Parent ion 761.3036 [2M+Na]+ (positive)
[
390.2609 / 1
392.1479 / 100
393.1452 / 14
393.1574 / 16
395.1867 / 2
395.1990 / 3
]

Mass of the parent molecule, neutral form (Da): 369.1576. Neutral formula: C21H23NO5. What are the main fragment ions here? 392.1479 C21H23NNaO5+. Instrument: Bruker timsTOF Pro 2. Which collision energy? 20 eV. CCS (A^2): 275.2.
